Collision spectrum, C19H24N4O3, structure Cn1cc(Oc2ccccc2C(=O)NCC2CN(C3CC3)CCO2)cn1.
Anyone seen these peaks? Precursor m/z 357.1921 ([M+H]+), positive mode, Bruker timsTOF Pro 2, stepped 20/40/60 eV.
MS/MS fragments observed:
# S (over 30%)
201.066 [C11H9N2O2+]; 357.193 [C19H25N4O3+]
# M (5 to 30%)
121.029 [C7H5O2+]; 133.029 [C8H5O2+]; 140.107 [C8H14NO+]; 146.060 [C9H8NO+]; 147.044 [C9H7O2+]; 160.040 [C9H6NO2+]; 174.055 [C10H8NO2+]
# W (up to 5%)
77.039 [C6H5+]; 91.055 [C7H7+]; 105.034 [C7H5O+]
CCS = 187.8
